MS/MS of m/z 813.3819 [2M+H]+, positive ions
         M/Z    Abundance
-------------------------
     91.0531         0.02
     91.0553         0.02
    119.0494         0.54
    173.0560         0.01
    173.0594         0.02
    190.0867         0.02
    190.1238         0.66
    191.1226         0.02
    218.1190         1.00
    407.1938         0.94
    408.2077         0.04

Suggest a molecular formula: C22H25F3N2O2. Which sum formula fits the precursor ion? C44H51F6N4O4+. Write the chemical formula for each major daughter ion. 407.1938 C22H26F3N2O2+, 119.0494 C8H7O+. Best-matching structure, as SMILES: CC(C)C(NC(=O)c1ccccc1C)C(=O)NC(C)c1ccc(C(F)(F)F)cc1. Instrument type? Bruker timsTOF Pro 2. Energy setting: stepped 20/40/60 eV. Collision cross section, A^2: 264.9.
